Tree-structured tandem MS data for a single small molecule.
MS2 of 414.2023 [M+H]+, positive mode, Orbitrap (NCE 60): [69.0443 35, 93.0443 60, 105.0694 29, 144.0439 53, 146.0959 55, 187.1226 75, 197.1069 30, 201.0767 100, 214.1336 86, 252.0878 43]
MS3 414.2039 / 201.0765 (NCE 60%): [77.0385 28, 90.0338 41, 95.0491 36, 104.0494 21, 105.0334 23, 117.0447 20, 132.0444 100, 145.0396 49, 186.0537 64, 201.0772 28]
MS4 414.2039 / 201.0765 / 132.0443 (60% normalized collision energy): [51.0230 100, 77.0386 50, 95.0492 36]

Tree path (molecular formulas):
C23H24N7O+, minus C13H15N3 gives C10H9N4O+
1. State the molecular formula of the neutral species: C23H23N7O
2. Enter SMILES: Cc1ccc(C)c(-n2ncc(NCc3nnc4n(C)c(=O)c5ccccc5n34)c2C)c1
